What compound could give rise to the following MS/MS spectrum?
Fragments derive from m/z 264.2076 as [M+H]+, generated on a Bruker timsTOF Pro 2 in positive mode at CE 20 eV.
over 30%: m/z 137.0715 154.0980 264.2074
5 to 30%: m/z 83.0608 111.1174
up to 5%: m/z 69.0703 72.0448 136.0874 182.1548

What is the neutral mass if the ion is [M+H]+? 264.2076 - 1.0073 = 263.2003 Da.
5 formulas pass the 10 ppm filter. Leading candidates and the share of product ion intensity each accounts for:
C15H25N3O +2.1 ppm, 100%
C12H26FN3O2 -2.2 ppm, 7%
C13H30NO2P -4.2 ppm, 7%
C8H22FN9 +8.0 ppm, 17%
Discriminating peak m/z 182.1548: C15H25N3O explains as C11H20NO+; C8H22FN9 has no candidate.
Taking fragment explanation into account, C15H25N3O ranks highest (+2.1 ppm; RDBE 5).
Fragment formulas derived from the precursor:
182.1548 C11H20NO+, loss of C4H6N2
154.0980 C7H12N3O+, loss of C8H14
137.0715 C7H9N2O+, loss of C8H17N
111.1174 C8H15+, loss of C7H11N3O
83.0608 C4H7N2+, loss of C11H19NO
72.0448 C3H6NO+, loss of C12H20N2
Rough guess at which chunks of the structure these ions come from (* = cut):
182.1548 *CCC(=O)NC1(C)CCCCCC1
154.0980 *NC(=O)CCn1cc(C)cn1
137.0715 *C(=O)CCn1cc(C)cn1
111.1174 *C1(C)CCCCCC1
Result: 3-(4-methyl-1H-pyrazol-1-yl)-N-(1-methylcycloheptyl)propanamide | C15H25N3O | Cc1cnn(CCC(=O)NC2(C)CCCCCC2)c1
